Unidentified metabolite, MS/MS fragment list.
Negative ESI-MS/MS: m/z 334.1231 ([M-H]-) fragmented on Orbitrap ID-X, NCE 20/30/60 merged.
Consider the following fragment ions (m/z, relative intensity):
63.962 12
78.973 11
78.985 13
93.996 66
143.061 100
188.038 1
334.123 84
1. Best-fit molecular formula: C16H21N3O3S
2. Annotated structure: CS(=O)(=O)NC1CC(Cn2ccnc2-c2ccccc2)CC1O
